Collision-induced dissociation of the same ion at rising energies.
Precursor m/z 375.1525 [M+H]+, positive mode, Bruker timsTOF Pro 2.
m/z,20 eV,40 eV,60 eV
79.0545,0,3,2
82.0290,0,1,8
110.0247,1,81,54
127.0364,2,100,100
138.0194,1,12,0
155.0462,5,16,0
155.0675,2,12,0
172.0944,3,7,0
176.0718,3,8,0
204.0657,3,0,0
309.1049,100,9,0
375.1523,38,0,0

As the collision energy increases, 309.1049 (C15H15F2N2O3+) gives way to 127.0364 (C7H5F2+) as the dominant ion.
{"fragments": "309.1049 C15H15F2N2O3+, 155.0675 C9H9F2+, 155.0462 C6H7N2O3+, 138.0194 C6H4NO3+, 127.0364 C7H5F2+", "formula": "C20H20F2N2O3", "smiles": "CC(Cc1c(F)cccc1F)NC(=O)CN1C(=O)C2C3C=CC(C3)C2C1=O"}
